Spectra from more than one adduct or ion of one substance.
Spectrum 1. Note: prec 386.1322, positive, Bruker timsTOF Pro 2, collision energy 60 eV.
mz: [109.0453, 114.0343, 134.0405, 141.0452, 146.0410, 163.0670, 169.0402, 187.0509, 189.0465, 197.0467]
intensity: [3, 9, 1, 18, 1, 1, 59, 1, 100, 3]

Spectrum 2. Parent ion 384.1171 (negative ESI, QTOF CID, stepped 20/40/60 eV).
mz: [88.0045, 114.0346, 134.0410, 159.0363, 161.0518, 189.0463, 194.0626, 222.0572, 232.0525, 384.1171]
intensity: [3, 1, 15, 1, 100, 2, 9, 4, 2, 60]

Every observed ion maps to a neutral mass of 385.1249 from 386.1322 as [M+H]+, 385.1244 from 384.1171 as [M-H]-.
Q: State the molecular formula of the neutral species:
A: C20H17F2N3O3
Q: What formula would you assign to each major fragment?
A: from the [M+H]+ precursor, 141.0452 C9H5N2+, 114.0343 C8H4N+, 109.0453 C7H6F+
Q: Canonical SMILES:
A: O=C(Nc1cnc2c(F)cccc2c1)C(=O)NC(CO)Cc1ccc(F)cc1
